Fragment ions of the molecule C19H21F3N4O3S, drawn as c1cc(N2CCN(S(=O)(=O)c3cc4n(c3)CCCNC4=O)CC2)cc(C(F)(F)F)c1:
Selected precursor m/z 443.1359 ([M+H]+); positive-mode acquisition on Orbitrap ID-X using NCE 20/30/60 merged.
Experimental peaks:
BEGIN PEAKS
443.1352, 431;
423.1294, 124;
403.1234, 130;
293.0568, 59;
231.1104, 74;
230.1026, 360;
229.0948, 310;
213.0329, 664;
188.0682, 999;
165.0659, 277;
145.0760, 53;
56.0494, 95
END PEAKS
